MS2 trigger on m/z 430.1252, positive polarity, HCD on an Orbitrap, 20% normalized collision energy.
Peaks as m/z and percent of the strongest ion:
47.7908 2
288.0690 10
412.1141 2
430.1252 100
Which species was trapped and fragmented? [M+H]+. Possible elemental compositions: C21H23N3O3S2 (-0.4 ppm), C17H19F3N5O3P (+0.4 ppm), C19H24ClNO8 (-2.6 ppm), C11H21F5N5O5P (-4.9 ppm); 110 CHNOPSFCl formulas within 5 ppm. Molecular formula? C21H23N3O3S2. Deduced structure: CC(C)c1csc(NC(=O)c2ccc(S(=O)(=O)N(C)Cc3ccccc3)cc2)n1.
